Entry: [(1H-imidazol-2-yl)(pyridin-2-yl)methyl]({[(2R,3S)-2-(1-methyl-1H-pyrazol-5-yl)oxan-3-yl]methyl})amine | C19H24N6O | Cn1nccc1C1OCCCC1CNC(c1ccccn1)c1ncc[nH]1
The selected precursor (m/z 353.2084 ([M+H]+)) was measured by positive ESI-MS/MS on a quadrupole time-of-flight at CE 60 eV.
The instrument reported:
strong (>30%): 117.0453 [C7H5N2+] 158.0716 [C9H8N3+]
medium (5-30%): 92.0502 [C6H6N+] 104.0501 [C7H6N+] 118.0527 [C7H6N2+] 131.0609 [C8H7N2+] 157.0640
weak (<5%): 78.0346 [C5H4N+] 90.0346 [C6H4N+] 167.1184 [C9H15N2O+]
Collision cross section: 182.3
